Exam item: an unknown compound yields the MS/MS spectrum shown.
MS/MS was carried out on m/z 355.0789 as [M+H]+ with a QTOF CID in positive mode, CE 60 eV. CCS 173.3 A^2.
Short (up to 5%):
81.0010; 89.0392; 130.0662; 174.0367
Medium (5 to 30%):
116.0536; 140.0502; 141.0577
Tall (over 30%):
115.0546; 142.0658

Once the [M+H]+ adduct is accounted for, M = 355.0789 - 1.0073 = 354.0716 Da.
Elemental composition C15H18N2O4S2 (+2.3 ppm, RDBE 8), picked from 138 formulas within 10 ppm.
Peak-by-peak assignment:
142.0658 C10H8N+, loss of C5H11NO4S2
140.0502 C10H6N+, loss of C5H13NO4S2
81.0010 CH5O2S+, loss of C14H14N2O2S
The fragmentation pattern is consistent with Cc1cnc2c(S(=O)(=O)NCC3(S(C)(=O)=O)CC3)cccc2c1, formula C15H18N2O4S2.
